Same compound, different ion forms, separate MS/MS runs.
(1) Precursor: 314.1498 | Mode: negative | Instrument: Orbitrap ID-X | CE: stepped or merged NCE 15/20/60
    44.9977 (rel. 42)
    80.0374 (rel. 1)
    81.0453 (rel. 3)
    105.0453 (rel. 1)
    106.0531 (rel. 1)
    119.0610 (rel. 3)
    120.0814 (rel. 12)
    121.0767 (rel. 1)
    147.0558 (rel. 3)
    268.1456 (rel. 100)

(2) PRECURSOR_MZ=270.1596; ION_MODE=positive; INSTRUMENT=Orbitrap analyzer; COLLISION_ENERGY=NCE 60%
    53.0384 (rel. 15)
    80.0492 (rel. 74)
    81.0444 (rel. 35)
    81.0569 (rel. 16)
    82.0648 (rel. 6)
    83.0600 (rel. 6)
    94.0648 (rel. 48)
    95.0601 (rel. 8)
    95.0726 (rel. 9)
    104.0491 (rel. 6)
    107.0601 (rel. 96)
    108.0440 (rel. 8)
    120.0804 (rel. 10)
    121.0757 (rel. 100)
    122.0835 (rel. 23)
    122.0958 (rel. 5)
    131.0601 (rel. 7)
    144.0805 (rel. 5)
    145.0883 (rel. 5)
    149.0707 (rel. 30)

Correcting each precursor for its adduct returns 269.1516 from 314.1498 as [M+HCOO]-, 269.1523 from 270.1596 as [M+H]+.
formula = C16H19N3O
fragments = from the [M+HCOO]- precursor, 268.1456 C16H18N3O-; 120.0814 C8H10N-; 119.0610 C7H7N2-; 81.0453 C4H5N2-
smiles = Cc1ccc(NC(=O)C2CC2c2cncn2C)cc1C
name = rac-(1R,2R)-N-(3,4-dimethylphenyl)-2-(1-methyl-1H-imidazol-5-yl)cyclopropane-1-carboxamide
